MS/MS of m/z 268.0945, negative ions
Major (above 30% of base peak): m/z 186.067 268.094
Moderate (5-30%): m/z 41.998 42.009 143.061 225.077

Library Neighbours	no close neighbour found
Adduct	[M-H]-
Formula	C12H11N7O
Precursor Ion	C12H10N7O-
Fragments	186.067 C10H8N3O-; 143.061 C9H7N2-; 41.998 CNO-
Smiles	O=C(NCc1nn[nH]n1)c1ccn(-c2ccccc2)n1
Instrument	Orbitrap ID-X
Collision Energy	NCE 20%
